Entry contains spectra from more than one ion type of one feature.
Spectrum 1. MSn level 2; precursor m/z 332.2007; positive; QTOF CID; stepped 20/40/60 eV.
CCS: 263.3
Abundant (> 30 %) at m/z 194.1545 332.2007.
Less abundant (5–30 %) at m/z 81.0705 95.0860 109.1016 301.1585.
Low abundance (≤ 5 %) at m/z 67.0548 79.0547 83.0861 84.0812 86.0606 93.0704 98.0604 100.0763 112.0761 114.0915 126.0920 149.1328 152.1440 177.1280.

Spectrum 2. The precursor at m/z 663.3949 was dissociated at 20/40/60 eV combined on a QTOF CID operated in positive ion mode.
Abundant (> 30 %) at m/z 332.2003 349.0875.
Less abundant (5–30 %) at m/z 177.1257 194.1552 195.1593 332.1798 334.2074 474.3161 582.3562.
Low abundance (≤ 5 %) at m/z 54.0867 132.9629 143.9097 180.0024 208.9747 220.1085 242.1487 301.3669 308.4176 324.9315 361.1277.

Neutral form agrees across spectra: 331.1934 from 332.2007 as [M+H]+, 331.1938 from 663.3949 as [2M+H]+.
1. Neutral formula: C15H29N3O3S
2. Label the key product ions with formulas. from the [M+H]+ precursor, 301.1585 C14H25N2O3S+; 194.1545 C12H20NO+; 109.1016 C8H13+; 95.0860 C7H11+; 81.0705 C6H9+
3. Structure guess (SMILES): CNS(=O)(=O)CCNC(=O)N1CCCC2(CCCCC2)CC1
